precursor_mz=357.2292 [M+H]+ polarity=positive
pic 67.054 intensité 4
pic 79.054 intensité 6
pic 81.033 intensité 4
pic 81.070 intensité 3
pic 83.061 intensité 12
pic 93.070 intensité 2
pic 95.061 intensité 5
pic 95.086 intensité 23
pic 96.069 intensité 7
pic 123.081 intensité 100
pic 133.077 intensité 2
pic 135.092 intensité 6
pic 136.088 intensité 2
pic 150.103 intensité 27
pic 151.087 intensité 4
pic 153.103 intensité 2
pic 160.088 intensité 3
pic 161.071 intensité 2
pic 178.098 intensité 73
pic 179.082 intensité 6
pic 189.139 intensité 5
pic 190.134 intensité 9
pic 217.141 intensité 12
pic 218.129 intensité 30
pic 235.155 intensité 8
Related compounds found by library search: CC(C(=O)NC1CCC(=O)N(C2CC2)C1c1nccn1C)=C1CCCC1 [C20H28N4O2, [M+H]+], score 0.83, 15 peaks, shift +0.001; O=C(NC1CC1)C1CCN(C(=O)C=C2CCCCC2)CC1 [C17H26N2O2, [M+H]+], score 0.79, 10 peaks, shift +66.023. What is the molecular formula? C20H28N4O2. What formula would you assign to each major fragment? 218.129 C12H16N3O+; 178.098 C9H12N3O+; 150.103 C8H12N3+; 123.081 C8H11O+; 95.086 C7H11+. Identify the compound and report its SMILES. Cn1ccnc1C1C(NC(=O)C=C2CCCCC2)CCC(=O)N1C1CC1. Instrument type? Bruker timsTOF Pro 2. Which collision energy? 40 eV. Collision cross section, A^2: 192.2.
